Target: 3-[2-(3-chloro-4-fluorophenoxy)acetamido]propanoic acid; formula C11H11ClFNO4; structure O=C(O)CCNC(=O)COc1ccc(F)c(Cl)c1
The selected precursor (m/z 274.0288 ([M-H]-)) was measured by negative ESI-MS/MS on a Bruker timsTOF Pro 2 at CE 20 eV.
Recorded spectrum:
{(144.002, 45); (144.986, 34); (202.008, 100); (216.023, 5); (274.028, 17)}
